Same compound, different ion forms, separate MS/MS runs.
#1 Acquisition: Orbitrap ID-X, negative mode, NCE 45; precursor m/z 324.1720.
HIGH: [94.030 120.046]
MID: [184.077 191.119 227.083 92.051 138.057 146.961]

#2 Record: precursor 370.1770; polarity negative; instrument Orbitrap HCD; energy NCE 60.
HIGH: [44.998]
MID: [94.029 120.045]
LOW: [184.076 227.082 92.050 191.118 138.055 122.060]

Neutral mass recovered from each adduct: 325.1793 from 324.1720 as [M-H]-; 325.1788 from 370.1770 as [M+HCOO]-.
Which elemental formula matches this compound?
C19H23N3O2
Peak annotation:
from the [M+HCOO]- precursor, 227.082 C13H11N2O2-; 94.029 C5H4NO-
Top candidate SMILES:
C1CCN(CCn2cc(C(=O)NCc3ccccc3)ccc2=O)C1
Name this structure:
N-BENZYL-6-OXO-1-[2-(PYRROLIDIN-1-YL)ETHYL]-1,6-DIHYDROPYRIDINE-3-CARBOXAMIDE
